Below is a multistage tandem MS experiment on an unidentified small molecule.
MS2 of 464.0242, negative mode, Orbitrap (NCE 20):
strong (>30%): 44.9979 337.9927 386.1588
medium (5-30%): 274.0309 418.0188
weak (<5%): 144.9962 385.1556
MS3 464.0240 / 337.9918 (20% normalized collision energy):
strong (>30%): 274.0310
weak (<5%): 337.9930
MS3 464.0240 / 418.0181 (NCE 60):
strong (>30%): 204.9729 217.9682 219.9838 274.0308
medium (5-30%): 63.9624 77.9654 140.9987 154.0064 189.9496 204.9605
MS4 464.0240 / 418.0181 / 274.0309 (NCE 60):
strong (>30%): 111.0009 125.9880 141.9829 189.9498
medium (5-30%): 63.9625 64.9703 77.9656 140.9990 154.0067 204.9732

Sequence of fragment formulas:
C17H19ClNO8S2-, minus C6H6O3 gives C11H13ClNO5S2-
C17H19ClNO8S2-, minus CH2O2 gives C16H17ClNO6S2-, minus C5H4O3S gives C11H13ClNO3S-
1. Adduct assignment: [M+HCOO]-
2. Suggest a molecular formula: C16H18ClNO6S2
3. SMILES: O=S(=O)(c1ccc(OC)c(Cl)c1)N1CCC(S(=O)(=O)Cc2ccco2)C1
